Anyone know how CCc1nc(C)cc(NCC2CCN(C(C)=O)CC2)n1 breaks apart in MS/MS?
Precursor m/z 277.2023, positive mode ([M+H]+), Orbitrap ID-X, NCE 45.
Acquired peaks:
#1 44.0493; 3%
#2 98.0960; 100%
#3 138.1022; 27%
#4 140.1066; 5%
#5 150.1024; 4%
#6 277.2023; 18%
